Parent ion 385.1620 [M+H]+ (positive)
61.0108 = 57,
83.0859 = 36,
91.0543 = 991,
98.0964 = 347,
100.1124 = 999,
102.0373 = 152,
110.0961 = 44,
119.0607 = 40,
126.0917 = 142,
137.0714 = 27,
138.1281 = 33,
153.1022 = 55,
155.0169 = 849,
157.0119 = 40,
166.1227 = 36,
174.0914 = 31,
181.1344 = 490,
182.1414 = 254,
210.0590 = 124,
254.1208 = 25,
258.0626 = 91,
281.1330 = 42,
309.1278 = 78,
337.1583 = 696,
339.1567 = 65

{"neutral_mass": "384.1541", "candidate_formulas": "C10H22ClFN10O3 (-0.4 ppm), C18H28N2O3S2 (+1.5 ppm), C15H24ClF3N4O2 (+1.9 ppm), C16H17FN10O (-6.1 ppm); 105 CHNOPSFCl formulas within 10 ppm", "formula": "C18H28N2O3S2", "fragments": "337.1583 C17H25N2O3S+, 181.1344 C10H17N2O+, 155.0169 C7H7O2S+, 100.1124 C6H14N+, 91.0543 C7H7+", "rdbe": "6", "smiles": "CSCCC(NS(=O)(=O)c1ccc(C)cc1)C(=O)N1CCC(C)CC1", "instrument": "Bruker timsTOF Pro 2", "collision_energy": "40 eV", "ccs": "188.6"}
